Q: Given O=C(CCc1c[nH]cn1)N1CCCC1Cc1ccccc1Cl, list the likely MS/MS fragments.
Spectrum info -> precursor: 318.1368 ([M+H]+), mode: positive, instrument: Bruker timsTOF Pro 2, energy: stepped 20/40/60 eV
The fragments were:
(81.0452,0.559) C4H5N2+ / (95.0609,0.258) C5H7N2+ / (123.0557,0.650) C6H7N2O+ / (125.0158,0.217) C7H6Cl+ / (151.0317,0.024) C9H8Cl+ / (179.0630,0.029) C11H12Cl+ / (196.0890,1.000) C11H15ClN+ / (318.1371,0.413) C17H21ClN3O+
Ion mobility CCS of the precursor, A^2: 172.8
